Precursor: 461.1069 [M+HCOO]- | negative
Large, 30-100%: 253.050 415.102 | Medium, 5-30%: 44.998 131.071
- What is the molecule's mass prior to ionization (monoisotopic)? 416.1107
- Composition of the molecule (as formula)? C21H20O9
- What's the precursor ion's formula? C22H21O11-
- RDB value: 12
- Biosynthetic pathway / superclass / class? Shikimates and Phenylpropanoids / Isoflavonoids
- Putative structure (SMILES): O=c1c(-c2ccc(O)cc2)coc2cc(OC3OC(CO)C(O)C(O)C3O)ccc12
- Identified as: Daidzin
- Which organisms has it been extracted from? Glycine max, Pueraria montana, Trifolium pratense and others
- Instrument: Orbitrap ID-X
- Collision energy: NCE 20
